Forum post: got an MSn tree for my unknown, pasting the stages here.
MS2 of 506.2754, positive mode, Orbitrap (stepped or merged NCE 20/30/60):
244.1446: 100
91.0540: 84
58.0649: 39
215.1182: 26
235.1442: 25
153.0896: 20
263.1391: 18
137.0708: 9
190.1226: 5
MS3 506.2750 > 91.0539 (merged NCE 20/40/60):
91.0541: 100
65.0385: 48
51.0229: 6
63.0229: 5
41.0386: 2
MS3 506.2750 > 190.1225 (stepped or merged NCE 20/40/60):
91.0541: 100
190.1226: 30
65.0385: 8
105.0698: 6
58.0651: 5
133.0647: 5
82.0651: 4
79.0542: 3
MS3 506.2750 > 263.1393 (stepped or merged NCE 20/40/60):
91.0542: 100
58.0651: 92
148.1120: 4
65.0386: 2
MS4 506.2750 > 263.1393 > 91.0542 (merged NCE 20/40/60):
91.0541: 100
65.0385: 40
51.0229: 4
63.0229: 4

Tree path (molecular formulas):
C28H36N5O4+ -(C21H29N5O4)-> C7H7+
C28H36N5O4+ -(C16H20N4O3)-> C12H16NO+
C28H36N5O4+ -(C14H17N3O)-> C14H19N2O3+ -(C7H12N2O3)-> C7H7+
{"adduct": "[M+H]+", "formula": "C28H35N5O4", "class": "Amino acids, peptides, and analogues", "smiles": "C(=O)(C(COCc1ccccc1)NC(=O)C(C)(C)N)N1CCC2=NN(C)C(=O)C2(Cc2ccccc2)C1", "name": "Capromorelin"}
